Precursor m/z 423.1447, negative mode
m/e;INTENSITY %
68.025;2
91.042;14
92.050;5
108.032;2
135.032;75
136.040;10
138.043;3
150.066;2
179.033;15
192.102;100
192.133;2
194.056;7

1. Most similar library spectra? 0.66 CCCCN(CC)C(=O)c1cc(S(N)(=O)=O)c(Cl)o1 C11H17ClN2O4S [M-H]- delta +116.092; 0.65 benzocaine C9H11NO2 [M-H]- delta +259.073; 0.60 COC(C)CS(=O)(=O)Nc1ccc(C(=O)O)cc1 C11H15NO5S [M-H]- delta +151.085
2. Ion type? [M+Cl]-
3. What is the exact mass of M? 388.1747
4. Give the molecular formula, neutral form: C19H24N4O5
5. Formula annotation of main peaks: 91.042 C6H5N-
6. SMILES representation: CCCCOC(=O)c1ccc(NC(=O)CNC(=O)c2cn(C)nc2OC)cc1
7. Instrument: Orbitrap ID-X
8. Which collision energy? NCE 60%
